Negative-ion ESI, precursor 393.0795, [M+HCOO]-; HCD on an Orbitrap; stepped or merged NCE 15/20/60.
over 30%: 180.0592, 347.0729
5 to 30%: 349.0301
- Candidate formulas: C16H23Cl2O2P (+0.1 ppm), C16H17ClN4OS (+0.4 ppm), C14H21O6PS (+4.7 ppm), C11H25O6PS2 (-4.9 ppm); 59 CHNOPSFCl formulas within 5 ppm
- So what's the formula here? C16H17ClN4OS
- Write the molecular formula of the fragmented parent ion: C17H18ClN4O3S-
- Determine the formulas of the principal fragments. 347.0729 C16H16ClN4OS-
- SMILES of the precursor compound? c1cc(N2CCCC2)nnc1SCC(=O)Nc1ccc(Cl)cc1
- Name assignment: N~1~-(4-CHLOROPHENYL)-2-{[6-(1-PYRROLIDINYL)-3-PYRIDAZINYL]SULFANYL}ACETAMIDE
